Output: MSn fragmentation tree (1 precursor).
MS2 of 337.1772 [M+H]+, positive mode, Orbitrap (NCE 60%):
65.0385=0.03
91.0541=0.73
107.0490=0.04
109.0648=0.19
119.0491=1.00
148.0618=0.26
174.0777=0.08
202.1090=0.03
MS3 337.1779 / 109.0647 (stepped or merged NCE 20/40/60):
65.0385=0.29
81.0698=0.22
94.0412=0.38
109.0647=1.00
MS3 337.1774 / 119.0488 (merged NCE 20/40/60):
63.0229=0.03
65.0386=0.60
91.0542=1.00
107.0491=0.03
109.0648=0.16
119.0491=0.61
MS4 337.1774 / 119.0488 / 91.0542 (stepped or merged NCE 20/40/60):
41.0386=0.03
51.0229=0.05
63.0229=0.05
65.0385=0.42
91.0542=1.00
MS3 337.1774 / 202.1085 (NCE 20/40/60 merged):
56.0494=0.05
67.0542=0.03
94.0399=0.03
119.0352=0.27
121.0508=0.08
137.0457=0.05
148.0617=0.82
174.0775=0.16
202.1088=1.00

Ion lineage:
C18H21N6O+, minus C10H14N6 gives C8H7O+, minus CO gives C7H7+
C18H21N6O+, minus C8H9NO gives C10H12N5+
FORMULA	C18H20N6O
SMILES	c1(N2CCC(NC(=O)c3ccccc3C)CC2)ncnc2nc[nH]c12
